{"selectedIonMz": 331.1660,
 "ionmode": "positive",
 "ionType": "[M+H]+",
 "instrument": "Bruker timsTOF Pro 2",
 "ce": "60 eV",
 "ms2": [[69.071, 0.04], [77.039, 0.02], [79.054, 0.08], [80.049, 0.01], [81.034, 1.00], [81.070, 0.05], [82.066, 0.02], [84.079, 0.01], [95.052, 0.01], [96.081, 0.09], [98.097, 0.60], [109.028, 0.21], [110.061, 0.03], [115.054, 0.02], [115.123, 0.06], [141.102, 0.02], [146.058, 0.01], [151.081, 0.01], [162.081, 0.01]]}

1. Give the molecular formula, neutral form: C18H22N2O4
2. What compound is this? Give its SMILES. O=C(Cc1ccoc1)NCC1CCCN(C(=O)Cc2ccoc2)C1
